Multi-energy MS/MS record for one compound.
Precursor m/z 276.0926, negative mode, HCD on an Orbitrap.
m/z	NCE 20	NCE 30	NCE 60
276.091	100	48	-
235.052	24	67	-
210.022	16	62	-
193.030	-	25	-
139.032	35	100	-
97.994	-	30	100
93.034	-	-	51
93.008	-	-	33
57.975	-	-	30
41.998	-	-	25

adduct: [M-H]-
fragments: 235.052 C9H9N5OS-; 139.032 C6H7N2S-; 41.998 CNO-
formula: C12H15N5OS
smiles: Cn1nccc1CNC(=O)c1cnc(NC2CC2)s1
